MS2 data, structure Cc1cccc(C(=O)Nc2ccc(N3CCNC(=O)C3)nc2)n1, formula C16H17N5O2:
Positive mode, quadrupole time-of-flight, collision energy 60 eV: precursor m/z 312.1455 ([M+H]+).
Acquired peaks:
m/z 162.067|100%(C8H8N3O+) 160.052|16%(C8H6N3O+) 148.051|26%(C7H6N3O+) 145.040|3%(C8H5N2O+) 136.052|17%(C6H6N3O+) 135.056|6%(C7H7N2O+) 134.071|3%(C7H8N3+) 119.025|28%(C6H3N2O+) 107.061|3%(C6H7N2+) 94.066|47%(C6H8N+) 93.057|3%(C6H7N+) 92.050|18%(C6H6N+) 91.030|3%(C5H3N2+) 78.034|4%(C5H4N+) 65.039|2%
Collision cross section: 181.1
